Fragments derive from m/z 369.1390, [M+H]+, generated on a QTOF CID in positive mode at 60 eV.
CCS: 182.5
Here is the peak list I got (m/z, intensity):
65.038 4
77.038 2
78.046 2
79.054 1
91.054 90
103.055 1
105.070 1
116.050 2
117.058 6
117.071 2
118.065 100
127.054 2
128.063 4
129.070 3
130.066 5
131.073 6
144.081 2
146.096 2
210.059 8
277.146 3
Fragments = 210.059 C10H12NO2S+, 118.065 C8H8N+, 91.054 C7H7+
Formula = C19H20N4O2S
Rdbe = 12
Smiles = Cc1ccc2ncnc(NCc3cccc(N4CCCS4(=O)=O)c3)c2c1
